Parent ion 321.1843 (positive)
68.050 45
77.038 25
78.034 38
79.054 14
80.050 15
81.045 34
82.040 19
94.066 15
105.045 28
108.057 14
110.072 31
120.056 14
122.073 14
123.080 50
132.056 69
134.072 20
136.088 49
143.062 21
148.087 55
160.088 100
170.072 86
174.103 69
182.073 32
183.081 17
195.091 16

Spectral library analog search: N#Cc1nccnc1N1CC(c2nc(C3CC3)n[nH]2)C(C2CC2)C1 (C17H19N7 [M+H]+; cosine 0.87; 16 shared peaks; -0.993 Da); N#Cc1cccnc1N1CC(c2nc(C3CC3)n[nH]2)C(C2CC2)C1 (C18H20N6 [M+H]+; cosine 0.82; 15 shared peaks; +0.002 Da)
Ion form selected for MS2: [M+H]+
Neutral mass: 320.1749
Determine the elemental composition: C18H20N6
Annotate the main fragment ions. 174.103 C10H12N3+; 170.072 C10H8N3+; 160.088 C9H10N3+; 148.087 C8H10N3+; 132.056 C7H6N3+
If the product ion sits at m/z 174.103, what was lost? C8H9N3
Identify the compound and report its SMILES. N#Cc1ccncc1N1CC(c2nc(C3CC3)n[nH]2)C(C2CC2)C1
Instrument: Bruker timsTOF Pro 2
CE: 60 eV
Collision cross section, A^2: 176.9
